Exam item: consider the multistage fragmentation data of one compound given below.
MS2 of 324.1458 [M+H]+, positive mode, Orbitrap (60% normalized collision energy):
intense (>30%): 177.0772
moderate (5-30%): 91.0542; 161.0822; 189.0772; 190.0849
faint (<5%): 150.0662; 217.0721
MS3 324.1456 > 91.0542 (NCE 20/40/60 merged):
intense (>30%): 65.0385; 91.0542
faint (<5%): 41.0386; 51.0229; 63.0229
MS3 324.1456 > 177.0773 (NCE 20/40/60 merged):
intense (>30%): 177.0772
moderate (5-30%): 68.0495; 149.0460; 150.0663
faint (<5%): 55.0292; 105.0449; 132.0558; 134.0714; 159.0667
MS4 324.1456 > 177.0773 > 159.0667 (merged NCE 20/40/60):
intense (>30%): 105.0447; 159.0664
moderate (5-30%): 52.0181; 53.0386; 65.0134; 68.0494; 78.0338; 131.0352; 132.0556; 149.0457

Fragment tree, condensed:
C17H18N5O2+ -(C10H11N5O2)-> C7H7+
C17H18N5O2+ -(C9H9NO)-> C8H9N4O+ -(H2O)-> C8H7N4+
What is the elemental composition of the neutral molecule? C17H17N5O2
What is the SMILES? O=C(Cn1cnc2nc3n(c2c1=O)CCC3)NCc1ccccc1
